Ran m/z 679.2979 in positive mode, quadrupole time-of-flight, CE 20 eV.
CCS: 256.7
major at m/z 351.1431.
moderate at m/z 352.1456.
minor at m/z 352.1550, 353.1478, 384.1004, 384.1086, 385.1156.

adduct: [2M+Na]+
formula: C17H20N4O3
fragments: 351.1431 C17H20N4NaO3+
